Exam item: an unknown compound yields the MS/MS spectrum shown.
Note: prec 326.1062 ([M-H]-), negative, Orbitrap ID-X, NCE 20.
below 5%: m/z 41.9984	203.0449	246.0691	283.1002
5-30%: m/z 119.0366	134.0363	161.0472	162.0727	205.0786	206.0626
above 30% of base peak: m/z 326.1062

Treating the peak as [M-H]- leaves a neutral of 326.1062 + 1.0073 = 327.1135 Da.
21 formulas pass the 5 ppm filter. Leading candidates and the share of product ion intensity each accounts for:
C16H14FN5O2 +1.0 ppm, 100%
C10H20Cl2FN7 -2.0 ppm, 75%
C13H15F2N5O3 -2.5 ppm, 100%
C11H15ClFN9 +3.6 ppm, 92%
C16H14FN5O2 and C13H15F2N5O3 tie on the fragments. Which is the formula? C16H14FN5O2 (+1.0 ppm, RDBE 12).
Which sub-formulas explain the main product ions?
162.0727 C10H9FN-, loss of C6H4N4O2
161.0472 C7H5N4O-, loss of C9H8FNO
134.0363 C6H4N3O-, loss of C10H9FN2O
119.0366 C5H3N4-, loss of C11H10FNO2
The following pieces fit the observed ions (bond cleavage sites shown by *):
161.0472 *Cc1nnc(-c2cnccn2)o1
Which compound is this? N-[1-(4-FLUOROPHENYL)ETHYL]-2-[5-(PYRAZIN-2-YL)-1,3,4-OXADIAZOL-2-YL]ACETAMIDE, C16H14FN5O2, SMILES CC(NC(=O)Cc1nnc(-c2cnccn2)o1)c1ccc(F)cc1.
